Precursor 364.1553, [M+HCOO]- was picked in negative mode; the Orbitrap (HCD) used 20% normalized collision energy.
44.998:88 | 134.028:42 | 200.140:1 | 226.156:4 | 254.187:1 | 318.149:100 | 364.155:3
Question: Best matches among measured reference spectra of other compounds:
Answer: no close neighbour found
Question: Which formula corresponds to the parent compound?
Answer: C13H25N3O4S
Question: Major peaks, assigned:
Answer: 318.149 C13H24N3O4S-, 226.156 C11H20N3O2-, 134.028 C4H8NO2S-
Question: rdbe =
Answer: 3
Question: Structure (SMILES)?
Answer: CC1(C)COCCN1CCNC(=O)N1CCS(=O)(=O)CC1
